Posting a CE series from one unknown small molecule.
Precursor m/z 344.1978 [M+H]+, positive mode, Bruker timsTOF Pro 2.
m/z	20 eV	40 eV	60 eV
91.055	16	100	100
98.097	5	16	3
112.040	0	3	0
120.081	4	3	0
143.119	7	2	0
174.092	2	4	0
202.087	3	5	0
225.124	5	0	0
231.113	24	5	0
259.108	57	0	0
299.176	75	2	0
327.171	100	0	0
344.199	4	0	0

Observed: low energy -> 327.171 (C19H23N2O3+) base peak; high energy -> 91.055 (C7H7+) base peak.
Question: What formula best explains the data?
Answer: C19H25N3O3
Question: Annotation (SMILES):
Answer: NC(=O)CN(C(=O)C1CC(=O)N(Cc2ccccc2)C1)C1CCCC1
